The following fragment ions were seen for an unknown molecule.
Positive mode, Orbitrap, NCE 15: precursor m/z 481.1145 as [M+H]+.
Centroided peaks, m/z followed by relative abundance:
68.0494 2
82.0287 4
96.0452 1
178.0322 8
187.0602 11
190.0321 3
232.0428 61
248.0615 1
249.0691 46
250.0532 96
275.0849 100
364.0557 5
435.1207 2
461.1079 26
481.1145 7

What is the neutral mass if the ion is [M+H]+? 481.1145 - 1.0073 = 480.1072 Da.
formula_candidates=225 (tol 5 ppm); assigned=C21H19F3N4O4S; error=-1.4 ppm; rdbe=13
The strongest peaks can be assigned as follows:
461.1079 C21H19F2N4O4S+, loss of hydrogen fluoride (FH)
364.0557 C16H12F2N3O3S+, loss of C5H8FNO
275.0849 C14H15N2O2S+, loss of C7H5F3N2O2
249.0691 C12H13N2O2S+, loss of C9H7F3N2O2
232.0428 C12H10NO2S+, loss of C9H10F3N3O2
82.0287 C4H4NO+, loss of C17H16F3N3O3S
Fragments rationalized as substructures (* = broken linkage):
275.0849 *CCNC(=O)c1ccccc1SCc1cc(C)no1
249.0691 *NC(=O)c1ccccc1SCc1cc(C)no1
232.0428 *C(=O)c1ccccc1SCc1cc(C)no1
82.0287 *c1cc(C)no1
All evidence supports C21H19F3N4O4S with the connectivity Cc1cc(CSc2ccccc2C(=O)NCCNc2ccc(C(F)(F)F)cc2[N+](=O)[O-])on1.
